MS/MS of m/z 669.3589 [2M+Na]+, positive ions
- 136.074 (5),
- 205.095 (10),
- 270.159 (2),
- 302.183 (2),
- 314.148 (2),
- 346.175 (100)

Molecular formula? C16H25N3O4. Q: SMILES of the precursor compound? CCC(CC)n1ccc(C(=O)N2CCCC2(COC)C(=O)O)n1. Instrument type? Bruker timsTOF Pro 2. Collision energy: 40 eV. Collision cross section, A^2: 251.8.
